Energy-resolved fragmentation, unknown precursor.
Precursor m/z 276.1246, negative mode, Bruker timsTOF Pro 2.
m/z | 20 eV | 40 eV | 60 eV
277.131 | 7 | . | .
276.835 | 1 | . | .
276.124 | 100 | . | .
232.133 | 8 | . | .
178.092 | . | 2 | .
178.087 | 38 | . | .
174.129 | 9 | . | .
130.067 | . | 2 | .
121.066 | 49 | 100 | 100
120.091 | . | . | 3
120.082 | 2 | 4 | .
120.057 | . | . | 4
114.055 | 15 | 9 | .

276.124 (C15H18NO4-) is most intense at low collision energy but is overtaken by 121.066 (C8H9O-) at high collision energy.
Question: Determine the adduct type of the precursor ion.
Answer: [M-H]-
Question: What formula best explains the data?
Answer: C15H19NO4
Question: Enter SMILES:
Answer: Cc1cccc(C)c1OCC(=O)N1CCC(C(=O)O)C1
